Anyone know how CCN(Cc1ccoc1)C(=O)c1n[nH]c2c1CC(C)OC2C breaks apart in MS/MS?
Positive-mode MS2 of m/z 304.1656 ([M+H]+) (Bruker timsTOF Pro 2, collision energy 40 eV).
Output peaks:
81.0343(100) [C5H5O+]
179.0825(13) [C9H11N2O2+]
135.0562(11) [C7H7N2O+]
149.0716(7) [C8H9N2O+]
121.0772(5) [C7H9N2+]
177.0667(5) [C9H9N2O2+]
159.0558(5) [C9H7N2O+]
187.0862(2) [C11H11N2O+]
